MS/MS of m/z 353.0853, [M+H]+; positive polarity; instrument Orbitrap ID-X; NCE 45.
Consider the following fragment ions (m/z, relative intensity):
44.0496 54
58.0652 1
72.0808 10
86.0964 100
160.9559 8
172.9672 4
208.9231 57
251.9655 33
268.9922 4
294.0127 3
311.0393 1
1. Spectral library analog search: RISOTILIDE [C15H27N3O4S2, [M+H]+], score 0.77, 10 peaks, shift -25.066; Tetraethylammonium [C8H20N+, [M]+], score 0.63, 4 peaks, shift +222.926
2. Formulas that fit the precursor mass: C14H22Cl2N2O2S (+0.3 ppm), C11H20Cl2F2N2O4 (+3.4 ppm), C9H17Cl2F3N6O (-3.6 ppm), C18H19ClFO2P (-4.3 ppm); 67 CHNOPSFCl formulas within 5 ppm
3. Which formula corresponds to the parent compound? C14H22Cl2N2O2S
4. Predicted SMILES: c1(S(=O)(=O)N(CCNC(C)C)C(C)C)ccc(Cl)cc1Cl
